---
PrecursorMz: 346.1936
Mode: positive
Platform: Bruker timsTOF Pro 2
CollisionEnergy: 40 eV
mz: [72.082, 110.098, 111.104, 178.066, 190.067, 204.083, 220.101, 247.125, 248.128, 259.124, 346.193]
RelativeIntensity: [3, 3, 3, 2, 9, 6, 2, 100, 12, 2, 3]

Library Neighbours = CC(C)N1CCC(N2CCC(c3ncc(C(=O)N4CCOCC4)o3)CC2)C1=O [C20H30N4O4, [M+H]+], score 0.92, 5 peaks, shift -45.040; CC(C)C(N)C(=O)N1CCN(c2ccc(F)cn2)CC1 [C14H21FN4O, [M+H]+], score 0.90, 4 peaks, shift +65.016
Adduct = [M+H]+
Neutral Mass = 345.1853
Candidate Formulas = C19H24FN3O2 (+3.1 ppm), C11H29ClFN7S (-4.2 ppm), C15H30ClF2NO3 (-5.5 ppm); 39 CHNOPSFCl formulas within 10 ppm
Formula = C19H24FN3O2
Groups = lactam, tertiary amine, benzene ring, piperidine, aryl fluoride
Smiles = CC(C)N1CCC(N2CCC(c3noc4cc(F)ccc34)CC2)C1=O
